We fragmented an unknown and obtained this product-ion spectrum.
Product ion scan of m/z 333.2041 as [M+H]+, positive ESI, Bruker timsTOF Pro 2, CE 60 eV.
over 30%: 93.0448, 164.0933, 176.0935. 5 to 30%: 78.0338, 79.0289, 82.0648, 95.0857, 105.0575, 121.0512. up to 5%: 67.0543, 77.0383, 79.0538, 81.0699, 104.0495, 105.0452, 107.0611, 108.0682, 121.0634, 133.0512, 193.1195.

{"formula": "C16H24N6O2", "smiles": "CN(C)c1ccc2nnc(CNC(=O)CC3(O)CCCCC3)n2n1"}
